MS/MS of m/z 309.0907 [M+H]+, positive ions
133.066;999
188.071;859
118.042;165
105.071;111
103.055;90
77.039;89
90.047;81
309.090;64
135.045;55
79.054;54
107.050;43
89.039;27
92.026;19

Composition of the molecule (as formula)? C14H16N2O4S. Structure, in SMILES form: COc1cccc(-c2cnc(CN3CCCS3(=O)=O)o2)c1. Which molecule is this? 2-{[5-(3-methoxyphenyl)-1,3-oxazol-2-yl]methyl}-1lambda6,2-thiazolidine-1,1-dione. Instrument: Bruker timsTOF Pro 2. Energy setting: stepped 20/40/60 eV. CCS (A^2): 171.9.
